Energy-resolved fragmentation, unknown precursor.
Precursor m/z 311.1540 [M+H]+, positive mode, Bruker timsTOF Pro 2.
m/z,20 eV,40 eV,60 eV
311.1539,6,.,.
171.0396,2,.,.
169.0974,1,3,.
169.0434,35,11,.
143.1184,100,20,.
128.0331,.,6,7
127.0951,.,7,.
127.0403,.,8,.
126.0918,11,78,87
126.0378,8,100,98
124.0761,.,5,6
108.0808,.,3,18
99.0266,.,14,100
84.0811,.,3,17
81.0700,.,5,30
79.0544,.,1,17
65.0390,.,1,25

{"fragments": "169.0434 C7H9N2OS+, 143.1184 C7H15N2O+, 126.0918 C7H12NO+, 126.0378 C6H8NS+, 108.0808 C7H10N+, 84.0811 C5H10N+, 81.0700 C6H9+, 79.0544 C6H7+", "formula": "C14H22N4O2S", "smiles": "O=C(NCc1ncc(CC)s1)N1CCCC(CC(N)=O)C1", "name": "3-(carbamoylmethyl)-N-[(5-ethyl-1,3-thiazol-2-yl)methyl]piperidine-1-carboxamide"}
